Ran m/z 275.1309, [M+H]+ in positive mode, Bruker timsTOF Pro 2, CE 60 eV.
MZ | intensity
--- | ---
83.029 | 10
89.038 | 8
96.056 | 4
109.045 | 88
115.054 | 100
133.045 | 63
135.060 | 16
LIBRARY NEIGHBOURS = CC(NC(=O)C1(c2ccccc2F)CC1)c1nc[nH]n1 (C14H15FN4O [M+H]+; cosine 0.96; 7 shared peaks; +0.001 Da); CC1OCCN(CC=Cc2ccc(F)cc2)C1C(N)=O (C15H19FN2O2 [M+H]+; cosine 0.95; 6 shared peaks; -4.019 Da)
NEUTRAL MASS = 274.1230
CANDIDATE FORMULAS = C6H17ClF2N8 (+1.3 ppm), C14H15FN4O (+2.3 ppm), C12H20FN2O2P (-3.7 ppm); 21 CHNOPSFCl formulas within 10 ppm
FORMULA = C14H15FN4O
FRAGMENTS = 133.045 C9H6F+, 115.054 C9H7+, 109.045 C7H6F+
SMILES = CC(NC(=O)C1(c2cccc(F)c2)CC1)c1nc[nH]n1
NAME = 1-(3-fluorophenyl)-N-[1-(1H-1,2,4-triazol-3-yl)ethyl]cyclopropane-1-carboxamide
